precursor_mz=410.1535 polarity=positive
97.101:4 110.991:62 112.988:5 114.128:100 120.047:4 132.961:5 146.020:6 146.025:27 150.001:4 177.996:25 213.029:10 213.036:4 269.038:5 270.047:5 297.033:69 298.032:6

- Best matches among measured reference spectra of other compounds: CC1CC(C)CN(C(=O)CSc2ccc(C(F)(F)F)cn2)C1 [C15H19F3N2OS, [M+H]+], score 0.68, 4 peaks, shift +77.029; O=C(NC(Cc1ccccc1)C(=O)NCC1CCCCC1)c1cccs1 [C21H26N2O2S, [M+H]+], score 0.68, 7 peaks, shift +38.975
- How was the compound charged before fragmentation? [M+H]+
- Formula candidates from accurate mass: C22H23N3O3S (+0.5 ppm), C15H29ClN5O2PS (-1.4 ppm), C13H26ClF2N3O7 (+8.5 ppm); 149 CHNOPSFCl formulas within 10 ppm
- What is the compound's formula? C22H23N3O3S
- Which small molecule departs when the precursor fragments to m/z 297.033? C7H15N
- In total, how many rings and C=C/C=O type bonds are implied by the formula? 13
- What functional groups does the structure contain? amide; benzene ring; piperidine; thiophene
- Assigned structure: CC1CC(C)CN(C(=O)c2ccccc2NC(=O)c2ncoc2-c2cccs2)C1
- Instrument: Bruker timsTOF Pro 2
- Energy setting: 40 eV
- Collision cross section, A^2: 277.2
